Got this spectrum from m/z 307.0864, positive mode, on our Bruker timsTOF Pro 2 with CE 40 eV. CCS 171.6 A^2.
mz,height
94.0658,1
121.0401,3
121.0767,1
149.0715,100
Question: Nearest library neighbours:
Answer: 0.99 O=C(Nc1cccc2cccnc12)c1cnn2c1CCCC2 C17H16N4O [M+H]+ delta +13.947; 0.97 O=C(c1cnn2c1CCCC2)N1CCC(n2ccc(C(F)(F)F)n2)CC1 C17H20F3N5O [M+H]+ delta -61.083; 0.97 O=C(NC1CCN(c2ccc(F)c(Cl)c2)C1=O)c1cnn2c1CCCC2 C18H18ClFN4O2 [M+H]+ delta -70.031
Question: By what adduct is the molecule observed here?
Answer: [M+H]+
Question: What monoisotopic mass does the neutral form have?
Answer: 306.0787
Question: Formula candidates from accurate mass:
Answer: C21H10N2O (-0.6 ppm), C13H14N4O3S (+1.5 ppm), C10H21ClFO5P (-2.6 ppm), C8H14F4N4O2S (+5.8 ppm), C13H17ClF2N2S (+7.3 ppm); 66 CHNOPSFCl formulas within 10 ppm
Question: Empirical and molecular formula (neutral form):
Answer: C13H14N4O3S
Question: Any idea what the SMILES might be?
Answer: O=C(O)c1csc(CNC(=O)c2cnn3c2CCCC3)n1
